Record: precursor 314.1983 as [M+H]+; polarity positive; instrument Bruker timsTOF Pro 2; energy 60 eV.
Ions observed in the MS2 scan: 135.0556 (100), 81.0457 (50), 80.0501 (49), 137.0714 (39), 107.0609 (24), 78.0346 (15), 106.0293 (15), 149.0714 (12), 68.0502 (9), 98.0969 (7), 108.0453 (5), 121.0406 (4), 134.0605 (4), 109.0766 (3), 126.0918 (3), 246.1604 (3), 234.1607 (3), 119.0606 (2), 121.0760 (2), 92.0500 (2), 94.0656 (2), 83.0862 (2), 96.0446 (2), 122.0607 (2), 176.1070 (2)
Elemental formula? C17H23N5O. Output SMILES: CC1CCN(C(=O)c2ccc(N(C)Cc3ncc[nH]3)nc2)CC1. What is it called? N-[(1H-imidazol-2-yl)methyl]-N-methyl-5-(4-methylpiperidine-1-carbonyl)pyridin-2-amine.
